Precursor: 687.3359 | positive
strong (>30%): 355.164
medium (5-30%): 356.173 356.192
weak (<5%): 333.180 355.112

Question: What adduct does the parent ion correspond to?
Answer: [2M+Na]+
Question: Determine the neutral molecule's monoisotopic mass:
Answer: 332.1736
Question: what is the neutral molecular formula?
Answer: C18H24N2O4
Question: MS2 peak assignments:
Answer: 355.164 C18H24N2NaO4+
Question: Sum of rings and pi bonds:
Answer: 8
Question: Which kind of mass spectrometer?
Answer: Bruker timsTOF Pro 2
Question: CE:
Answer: 20 eV
Question: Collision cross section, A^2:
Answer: 250.9
